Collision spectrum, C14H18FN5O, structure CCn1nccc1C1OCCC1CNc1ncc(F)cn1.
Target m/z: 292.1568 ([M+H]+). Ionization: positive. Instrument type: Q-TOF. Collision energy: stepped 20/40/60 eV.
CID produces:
180.046:6 179.118:5[C10H15N2O+] 167.118:100[C9H15N2O+] 149.108:4[C9H13N2+] 137.108:7[C8H13N2+] 126.047:66[C5H5FN3+] 121.076:15[C7H9N2+] 109.076:3[C6H9N2+] 99.035:10[C4H4FN2+] 97.020:8[C4H2FN2+] 94.065:6[C6H8N+] 81.045:4[C4H5N2+]
CCS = 164.3
